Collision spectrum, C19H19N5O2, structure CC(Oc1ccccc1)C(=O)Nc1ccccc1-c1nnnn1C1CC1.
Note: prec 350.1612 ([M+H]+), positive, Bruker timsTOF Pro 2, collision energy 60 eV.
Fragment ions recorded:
strong (>30%): 77.0394 [C6H5+] 104.0500 [C7H6N+]
medium (5-30%): 91.0549 [C7H7+] 92.0503 [C6H6N+] 93.0706 [C7H9+] 103.0550 [C8H7+] 119.0607 121.0654 [C8H9O+] 130.0656 [C9H8N+] 133.0641 [C9H9O+] 145.0768
weak (<5%): 158.0719
